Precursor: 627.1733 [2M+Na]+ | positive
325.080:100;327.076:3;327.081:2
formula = C10H17F3N2O3S
instrument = Bruker timsTOF Pro 2
collision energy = 60 eV
ccs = 220.2
